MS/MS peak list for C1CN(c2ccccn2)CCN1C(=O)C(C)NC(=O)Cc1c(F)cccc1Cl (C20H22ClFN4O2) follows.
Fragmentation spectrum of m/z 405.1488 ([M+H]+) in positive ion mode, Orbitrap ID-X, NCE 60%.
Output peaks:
44.0493	35
70.0648	3
95.0600	2
121.0757	100
143.0057	11
147.0915	4
164.1182	22
